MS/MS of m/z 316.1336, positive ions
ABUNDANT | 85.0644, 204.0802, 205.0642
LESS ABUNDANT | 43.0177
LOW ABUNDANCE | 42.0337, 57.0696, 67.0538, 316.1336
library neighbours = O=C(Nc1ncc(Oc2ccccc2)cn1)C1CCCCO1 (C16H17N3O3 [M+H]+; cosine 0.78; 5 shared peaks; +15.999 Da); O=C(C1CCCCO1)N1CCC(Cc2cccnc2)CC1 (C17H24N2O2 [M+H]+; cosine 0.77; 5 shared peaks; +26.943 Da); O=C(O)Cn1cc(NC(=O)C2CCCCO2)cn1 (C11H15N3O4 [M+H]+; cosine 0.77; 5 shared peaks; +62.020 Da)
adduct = [M+H]+
neutral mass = 315.1253
formula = C13H21N3O4S
smiles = CC(C)c1nc(S(=O)(=O)NC(=O)C2OCCC2C)cn1C
instrument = Orbitrap ID-X
collision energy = NCE 30
